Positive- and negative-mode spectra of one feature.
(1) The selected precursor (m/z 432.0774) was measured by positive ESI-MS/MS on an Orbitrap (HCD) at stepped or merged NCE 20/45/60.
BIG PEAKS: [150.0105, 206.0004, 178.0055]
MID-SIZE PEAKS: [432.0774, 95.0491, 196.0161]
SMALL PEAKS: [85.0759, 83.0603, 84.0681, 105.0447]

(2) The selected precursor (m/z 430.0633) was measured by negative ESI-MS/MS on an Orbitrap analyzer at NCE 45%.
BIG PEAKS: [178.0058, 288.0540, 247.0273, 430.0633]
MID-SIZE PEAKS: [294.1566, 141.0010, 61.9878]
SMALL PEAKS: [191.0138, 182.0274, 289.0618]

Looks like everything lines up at 431.0701 from 432.0774 as [M+H]+, 431.0706 from 430.0633 as [M-H]- neutral.
{"formula": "C20H18ClN3O4S", "fragments": "from the [M-H]- precursor, 288.0540 C14H11ClN3O2-; 247.0273 C12H8ClN2O2-; 182.0274 C8H8NO2S-; 141.0010 C6H5O2S-", "smiles": "O=C(c1cc(=O)[nH]c2ccc(Cl)cc12)N1CCN(S(=O)(=O)c2ccccc2)CC1"}
